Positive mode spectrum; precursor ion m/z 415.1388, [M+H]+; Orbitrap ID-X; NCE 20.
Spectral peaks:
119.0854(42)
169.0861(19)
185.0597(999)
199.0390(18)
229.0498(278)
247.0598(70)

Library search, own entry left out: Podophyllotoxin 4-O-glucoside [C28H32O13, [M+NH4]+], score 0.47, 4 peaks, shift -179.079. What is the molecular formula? C22H22O8. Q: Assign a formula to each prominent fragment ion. 247.0598 C13H11O5+; 229.0498 C13H9O4+; 185.0597 C12H9O2+. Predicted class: Lignans, neolignans and related compounds > Lignan lactones > Podophyllotoxins. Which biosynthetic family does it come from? Shikimates and Phenylpropanoids / Lignans. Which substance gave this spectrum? (-)-epipodophyllotoxin. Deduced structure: COc1cc(C2c3cc4c(cc3C(O)C3COC(=O)C23)OCO4)cc(OC)c1OC. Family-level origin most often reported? Berberidaceae.
